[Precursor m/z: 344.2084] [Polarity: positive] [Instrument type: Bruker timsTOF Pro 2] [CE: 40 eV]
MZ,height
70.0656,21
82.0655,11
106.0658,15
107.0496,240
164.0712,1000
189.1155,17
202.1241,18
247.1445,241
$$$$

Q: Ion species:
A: [M+H]+
Q: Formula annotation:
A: C18H25N5O2
Q: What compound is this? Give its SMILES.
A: Cc1nc(C)n(CC2CCCN2Cc2cccc(OCC(N)=O)c2)n1
